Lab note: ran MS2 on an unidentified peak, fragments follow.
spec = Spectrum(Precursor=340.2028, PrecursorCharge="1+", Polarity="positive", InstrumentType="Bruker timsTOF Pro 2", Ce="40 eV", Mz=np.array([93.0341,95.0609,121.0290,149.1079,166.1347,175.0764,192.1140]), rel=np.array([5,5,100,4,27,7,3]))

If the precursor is [M+H]+, then M = 340.2028 - 1.0073 = 339.1955 Da.
Formula: C20H25N3O2, +2.5 ppm, RDBE 10 (one of 29 candidates at 10 ppm).
Explained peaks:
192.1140 C10H14N3O+, loss of C10H12O
175.0764 C11H11O2+, loss of C9H15N3
166.1347 C9H16N3+, loss of C11H10O2
149.1079 C9H13N2+, loss of C11H13NO2
121.0290 C7H5O2+, loss of C13H21N3
95.0609 C5H7N2+, loss of C15H19NO2
93.0341 C6H5O+, loss of C14H21N3O
Here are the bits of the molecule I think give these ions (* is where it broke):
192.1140 *C(=O)N1CCC(Cc2cnn(C)c2)C1
175.0764 *C(=O)c1ccc(OCC2CC2)cc1
166.1347 *N1CCC(Cc2cnn(C)c2)C1
149.1079 *CCC(C*)Cc1cnn(C)c1
These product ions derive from Cn1cc(CC2CCN(C(=O)c3ccc(OCC4CC4)cc3)C2)cn1, molecular formula C20H25N3O2.
